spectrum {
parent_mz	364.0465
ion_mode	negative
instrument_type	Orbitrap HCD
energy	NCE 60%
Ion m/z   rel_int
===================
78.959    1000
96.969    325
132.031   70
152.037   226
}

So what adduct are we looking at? [M-H]-
Calculate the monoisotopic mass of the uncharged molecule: 365.0537
Possible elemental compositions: C10H13FN5O7P (+0.3 ppm), C10H13F2N7O2S2 (-0.7 ppm), C12H17ClN3O6P (-1.6 ppm), C13H20NO5PS2 (+4.7 ppm); 65 CHNOPSFCl formulas within 5 ppm
Which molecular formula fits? C10H13FN5O7P
Compute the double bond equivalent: 7
What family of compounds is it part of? Purine nucleotides / Purine ribonucleotides
Deduced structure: Nc1nc(F)nc2c1ncn2C1OC(COP(=O)(O)O)C(O)C1O
Exam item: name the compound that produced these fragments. fludarabine phosphate
